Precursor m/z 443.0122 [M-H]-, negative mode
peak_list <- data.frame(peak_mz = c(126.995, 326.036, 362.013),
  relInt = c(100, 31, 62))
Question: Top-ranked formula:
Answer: C22H15Cl3N2O2
Question: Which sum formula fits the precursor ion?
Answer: C22H14Cl3N2O2-
Question: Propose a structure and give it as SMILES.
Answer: Cc1cc(C(C#N)c2ccc(Cl)cc2)c(Cl)cc1NC(=O)c1cc(Cl)ccc1O
Question: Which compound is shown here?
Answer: ZT-1a
Question: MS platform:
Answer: Orbitrap ID-X
Question: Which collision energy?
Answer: NCE 60
